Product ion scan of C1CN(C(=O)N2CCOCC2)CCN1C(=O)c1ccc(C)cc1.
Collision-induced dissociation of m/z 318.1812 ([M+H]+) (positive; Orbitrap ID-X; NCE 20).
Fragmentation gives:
119.0487 999 C8H7O+
318.1809 190 C17H24N3O3+
114.0545 116 C5H8NO2+
249.1232 75
